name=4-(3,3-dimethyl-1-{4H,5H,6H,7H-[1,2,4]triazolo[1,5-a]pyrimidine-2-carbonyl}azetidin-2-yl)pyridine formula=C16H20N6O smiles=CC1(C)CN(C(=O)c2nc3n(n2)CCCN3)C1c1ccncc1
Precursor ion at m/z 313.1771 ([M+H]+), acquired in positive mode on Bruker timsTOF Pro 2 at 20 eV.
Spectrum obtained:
MZ  Intensity
134.097  26
146.097  5
151.062  36
162.116  3
168.089  6
180.089  46
257.116  10
258.123  7
313.178  100
